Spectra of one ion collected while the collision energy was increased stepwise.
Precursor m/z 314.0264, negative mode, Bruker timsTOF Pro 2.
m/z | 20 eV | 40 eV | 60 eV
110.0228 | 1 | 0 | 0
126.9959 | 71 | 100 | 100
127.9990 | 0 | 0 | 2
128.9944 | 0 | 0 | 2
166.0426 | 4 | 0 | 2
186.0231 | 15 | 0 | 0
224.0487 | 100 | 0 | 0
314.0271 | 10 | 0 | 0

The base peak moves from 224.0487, C11H11ClNO2-, at the lowest energy to 126.9959, C6H4ClO-, at the highest.
Q: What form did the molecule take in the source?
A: [M-H]-
Q: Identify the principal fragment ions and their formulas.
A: 224.0487 C11H11ClNO2-; 186.0231 C7H8NO3S-; 126.9959 C6H4ClO-
Q: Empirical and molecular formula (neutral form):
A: C13H14ClNO4S
Q: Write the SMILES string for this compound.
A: O=C(COc1ccccc1Cl)NC1(C(=O)O)CCSC1
